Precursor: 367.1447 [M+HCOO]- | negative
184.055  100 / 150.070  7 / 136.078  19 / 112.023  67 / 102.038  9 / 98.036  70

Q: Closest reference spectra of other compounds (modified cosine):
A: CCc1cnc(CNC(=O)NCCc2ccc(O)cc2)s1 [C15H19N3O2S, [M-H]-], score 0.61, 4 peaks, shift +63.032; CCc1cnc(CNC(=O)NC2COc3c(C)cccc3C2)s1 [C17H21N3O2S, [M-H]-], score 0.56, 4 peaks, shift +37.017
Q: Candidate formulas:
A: C15H22N4O2S (+0.5 ppm), C14H24ClFN2O3 (+1.7 ppm), C14H27ClN2O2S (-5.2 ppm), C7H18F4N8O2 (-7.4 ppm); 38 CHNOPSFCl formulas within 10 ppm
Q: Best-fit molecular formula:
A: C15H22N4O2S
Q: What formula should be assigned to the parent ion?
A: C16H23N4O4S-
Q: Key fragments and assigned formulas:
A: 184.055 C7H10N3OS-; 136.078 C8H10NO-; 112.023 C5H6NS-
Q: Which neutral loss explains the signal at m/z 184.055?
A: C9H13NO3
Q: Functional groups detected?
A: lactam; urea; thiazole
Q: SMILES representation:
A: CCc1cnc(CNC(=O)NC23CCCCC2NC(=O)C3)s1
Q: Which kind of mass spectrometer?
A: Bruker timsTOF Pro 2
Q: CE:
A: 40 eV
Q: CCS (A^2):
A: 190.6
